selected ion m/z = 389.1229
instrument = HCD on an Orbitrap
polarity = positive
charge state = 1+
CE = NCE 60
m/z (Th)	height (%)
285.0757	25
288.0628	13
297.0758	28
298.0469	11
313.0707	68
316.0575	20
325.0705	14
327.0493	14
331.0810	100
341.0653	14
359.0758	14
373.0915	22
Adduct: [M+H]+
Neutral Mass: 388.1158
Precursor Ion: C20H21O8+
Fragments: 373.0915 C19H17O8+; 359.0758 C18H15O8+; 341.0653 C18H13O7+; 331.0810 C17H15O7+; 327.0493 C17H11O7+; 325.0705 C18H13O6+; 313.0707 C17H13O6+; 297.0758 C17H13O5+
Formula: C20H20O8
Rdbe: 11
Class: Phenylpropanoids and polyketides / Flavonoids
Np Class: Shikimates and Phenylpropanoids; Flavonoids
Groups: phenol, methoxy, benzene ring
Smiles: COc1ccc(-c2oc3cc(OC)c(OC)c(O)c3c(=O)c2OC)cc1OC
Name: Artemetin
Reported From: Artemisia annua, Achillea collina and 56 more
